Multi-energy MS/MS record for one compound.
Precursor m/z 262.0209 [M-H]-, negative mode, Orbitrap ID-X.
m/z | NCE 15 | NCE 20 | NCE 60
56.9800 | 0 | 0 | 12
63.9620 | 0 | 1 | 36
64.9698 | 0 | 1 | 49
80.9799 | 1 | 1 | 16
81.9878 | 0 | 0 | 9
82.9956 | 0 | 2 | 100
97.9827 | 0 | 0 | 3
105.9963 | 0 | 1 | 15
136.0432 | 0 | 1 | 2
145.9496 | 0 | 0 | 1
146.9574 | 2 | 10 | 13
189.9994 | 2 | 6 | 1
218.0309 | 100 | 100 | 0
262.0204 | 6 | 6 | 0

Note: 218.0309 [C8H12NO2S2-] is the top peak at low CE, replaced by 82.9956 [C4H3S-] once the energy is high.
1. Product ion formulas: 218.0309 C8H12NO2S2-, 146.9574 C4H3O2S2-, 105.9963 C2H4NO2S-, 82.9956 C4H3S-, 80.9799 C4HS-, 64.9698 HO2S-, 63.9620 O2S-
2. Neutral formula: C9H13NO4S2
3. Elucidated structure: s1cc(S(=O)(=O)N(CC)CC)cc1C(=O)O
